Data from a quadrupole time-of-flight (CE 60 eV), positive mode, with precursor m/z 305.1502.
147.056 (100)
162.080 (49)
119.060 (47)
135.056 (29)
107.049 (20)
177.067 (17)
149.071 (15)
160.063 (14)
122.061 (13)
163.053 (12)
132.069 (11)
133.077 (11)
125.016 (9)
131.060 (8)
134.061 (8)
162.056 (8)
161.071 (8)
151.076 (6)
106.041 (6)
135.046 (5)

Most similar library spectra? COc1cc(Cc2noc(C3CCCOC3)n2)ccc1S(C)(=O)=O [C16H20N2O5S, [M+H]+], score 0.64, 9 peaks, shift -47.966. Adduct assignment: [M+H]+. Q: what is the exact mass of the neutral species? 304.1423. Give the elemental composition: C16H20N2O4. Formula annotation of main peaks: 162.080 C9H10N2O+, 147.056 C8H7N2O+, 119.060 C7H7N2+. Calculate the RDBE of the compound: 8. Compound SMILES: COc1ccc(Cc2noc(C3CCOCC3)n2)cc1OC.
